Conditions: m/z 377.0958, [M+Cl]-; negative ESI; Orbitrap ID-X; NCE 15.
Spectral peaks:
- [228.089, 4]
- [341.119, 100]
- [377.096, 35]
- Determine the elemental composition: C16H18N6OS
- Assigned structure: N(CCNC(=O)c1sc(C)nc1C)c1cc(-n2cccc2)ncn1
